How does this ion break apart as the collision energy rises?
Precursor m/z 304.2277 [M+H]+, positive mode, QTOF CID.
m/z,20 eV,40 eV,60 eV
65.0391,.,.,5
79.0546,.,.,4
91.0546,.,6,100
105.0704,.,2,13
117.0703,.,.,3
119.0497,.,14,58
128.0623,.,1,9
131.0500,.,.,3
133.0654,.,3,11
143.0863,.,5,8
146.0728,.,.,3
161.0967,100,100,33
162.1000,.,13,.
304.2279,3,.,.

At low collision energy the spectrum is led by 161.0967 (C11H13O+); at high energy, 91.0546 (C7H7+) takes over.
1. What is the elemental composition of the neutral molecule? C19H29NO2
2. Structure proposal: CC(C)C(O)C1(CNCc2ccc3c(c2)CC(C)(C)O3)CC1
